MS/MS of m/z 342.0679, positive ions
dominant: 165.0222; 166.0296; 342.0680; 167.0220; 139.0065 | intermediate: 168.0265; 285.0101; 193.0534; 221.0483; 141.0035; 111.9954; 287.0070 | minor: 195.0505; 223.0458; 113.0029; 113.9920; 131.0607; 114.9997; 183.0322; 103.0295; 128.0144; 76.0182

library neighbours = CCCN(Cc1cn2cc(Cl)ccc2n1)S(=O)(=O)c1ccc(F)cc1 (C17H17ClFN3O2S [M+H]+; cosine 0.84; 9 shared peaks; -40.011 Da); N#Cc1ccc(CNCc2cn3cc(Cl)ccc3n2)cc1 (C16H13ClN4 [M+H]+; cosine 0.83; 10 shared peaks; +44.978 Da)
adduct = [M+H]+
formula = C14H16ClN3O3S
fragments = 285.0101 C11H10ClN2O3S+, 165.0222 C8H6ClN2+
rdbe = 8
smiles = CC(C(=O)NC1CC1)S(=O)(=O)Cc1cn2cc(Cl)ccc2n1
instrument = Bruker timsTOF Pro 2
collision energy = stepped 20/40/60 eV
ccs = 175.9
